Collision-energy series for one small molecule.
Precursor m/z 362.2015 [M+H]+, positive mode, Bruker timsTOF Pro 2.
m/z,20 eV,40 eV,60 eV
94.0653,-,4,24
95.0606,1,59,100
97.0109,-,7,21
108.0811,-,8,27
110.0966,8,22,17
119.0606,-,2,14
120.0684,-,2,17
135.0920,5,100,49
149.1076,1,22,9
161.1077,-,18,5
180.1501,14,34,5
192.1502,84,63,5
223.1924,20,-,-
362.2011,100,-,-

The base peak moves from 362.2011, C18H28N5OS+, at the lowest energy to 95.0606, C5H7N2+, at the highest.
Q: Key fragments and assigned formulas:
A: 223.1924 C12H23N4+; 192.1502 C11H18N3+; 180.1501 C10H18N3+; 161.1077 C10H13N2+; 149.1076 C9H13N2+; 135.0920 C8H11N2+; 120.0684 C7H8N2+; 119.0606 C7H7N2+
Q: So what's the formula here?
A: C18H27N5OS
Q: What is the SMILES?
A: O=C(NCc1ccsc1)N(C)CC1CCCN(C)C1c1cnn(C)c1
Q: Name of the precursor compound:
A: 1-methyl-1-{[(2R,3S)-1-methyl-2-(1-methyl-1H-pyrazol-4-yl)piperidin-3-yl]methyl}-3-[(thiophen-3-yl)methyl]urea
